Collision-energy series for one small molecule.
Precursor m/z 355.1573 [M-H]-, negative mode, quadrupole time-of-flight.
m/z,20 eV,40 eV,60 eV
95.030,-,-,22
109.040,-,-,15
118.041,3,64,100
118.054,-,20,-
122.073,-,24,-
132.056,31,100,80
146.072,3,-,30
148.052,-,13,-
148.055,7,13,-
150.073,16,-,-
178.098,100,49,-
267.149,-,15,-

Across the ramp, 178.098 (C9H12N3O-) is the base peak at the low end and 118.041 (C6H4N3-) at the high end.
- Empirical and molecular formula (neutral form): C19H21FN4O2
- Connectivity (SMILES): O=C(Nc1cccnc1N1CCOCC1)NC1CC1c1cccc(F)c1
